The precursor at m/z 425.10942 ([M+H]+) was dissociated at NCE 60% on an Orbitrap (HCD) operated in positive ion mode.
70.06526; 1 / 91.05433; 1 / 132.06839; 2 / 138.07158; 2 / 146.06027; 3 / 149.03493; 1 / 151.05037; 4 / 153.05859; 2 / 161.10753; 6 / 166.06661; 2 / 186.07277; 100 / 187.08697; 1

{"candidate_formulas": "C18H18F2N4O4S (+1.1 ppm), C15H17ClN8O5 (+2.6 ppm), C14H22F5N2O3PS (+3.0 ppm); 133 CHNOPSFCl formulas within 5 ppm", "formula": "C18H18F2N4O4S", "fragments": "186.07277 C9H10F2NO+; 161.10753 C10H13N2+", "rdbe": "11", "groups": "aniline nitrogen, sulfonamide, benzene ring, piperazine, imidazole", "smiles": "N1(c2ccccc2OC(F)F)CCN(S(=O)(=O)c2ccc3[nH]c(=O)[nH]c3c2)CC1"}
